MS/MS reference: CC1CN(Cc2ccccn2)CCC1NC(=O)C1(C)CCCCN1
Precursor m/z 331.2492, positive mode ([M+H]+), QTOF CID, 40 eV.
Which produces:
97.0883 2
98.0965 100
121.0759 4
189.1392 18
206.1654 8
234.1594 3
331.2469 2
